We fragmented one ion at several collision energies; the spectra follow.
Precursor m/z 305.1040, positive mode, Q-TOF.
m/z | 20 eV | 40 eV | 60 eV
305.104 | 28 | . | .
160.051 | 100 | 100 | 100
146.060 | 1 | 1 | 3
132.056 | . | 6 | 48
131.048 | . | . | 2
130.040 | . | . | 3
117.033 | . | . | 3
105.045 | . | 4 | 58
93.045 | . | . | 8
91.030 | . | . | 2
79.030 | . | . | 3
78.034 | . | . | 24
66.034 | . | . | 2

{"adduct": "[M+H]+", "formula": "C17H12N4O2", "smiles": "Cc1ccn2ncc(C(=O)Oc3cnc4ccccc4c3)c2n1"}
